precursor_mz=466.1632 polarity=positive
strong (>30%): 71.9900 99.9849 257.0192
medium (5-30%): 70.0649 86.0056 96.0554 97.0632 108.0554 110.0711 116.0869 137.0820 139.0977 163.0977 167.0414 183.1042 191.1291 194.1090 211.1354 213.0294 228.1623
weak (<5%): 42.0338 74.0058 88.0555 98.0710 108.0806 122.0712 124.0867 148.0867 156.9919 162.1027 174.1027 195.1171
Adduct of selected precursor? [M+H]+
Candidate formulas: C20H22F3N7OS (+0.1 ppm), C16H34Cl2N3O6P (-0.7 ppm), C14H24FN9O6S (+1.1 ppm), C18H27F3N5O2PS (-3.4 ppm); 126 CHNOPSFCl formulas within 5 ppm
Elemental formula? C20H22F3N7OS
Precursor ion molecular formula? C20H23F3N7OS+
What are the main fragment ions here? 191.1291 C10H15N4+; 183.1042 C8H12FN4+; 139.0977 C6H11N4+
Class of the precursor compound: Azoles / Thiazoles
What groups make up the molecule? amide, primary amine, benzene ring, pyrazole, thiazole, aryl fluoride
Structure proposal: Cn1ncc(NC(=O)c2nc(-c3c(F)cccc3F)sc2N)c1N1CCC(N)C(F)CC1
Instrument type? Orbitrap ID-X
Collision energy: NCE 60
